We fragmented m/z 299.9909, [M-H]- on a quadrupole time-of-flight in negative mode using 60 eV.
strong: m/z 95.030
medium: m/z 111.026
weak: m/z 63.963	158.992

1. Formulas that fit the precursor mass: C7H6F3N3O5S (+0.5 ppm), C12H9ClFNO3S (+2.0 ppm), C7H5Cl2N9O (-4.1 ppm), C7H3F4N3O6 (+7.9 ppm), C11H6F3N3S2 (+8.8 ppm); 60 CHNOPSFCl formulas within 10 ppm
2. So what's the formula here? C12H9ClFNO3S
3. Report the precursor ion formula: C12H8ClFNO3S-
4. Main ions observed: 95.030 C6H4F-, 63.963 O2S-
5. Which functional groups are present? phenol, aniline nitrogen, sulfonamide, benzene ring, aryl fluoride, aryl chloride
6. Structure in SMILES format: O=S(=O)(Nc1cc(Cl)ccc1O)c1ccc(F)cc1
7. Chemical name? N-(5-chloro-2-hydroxyphenyl)-4-fluorobenzene-1-sulfonamide
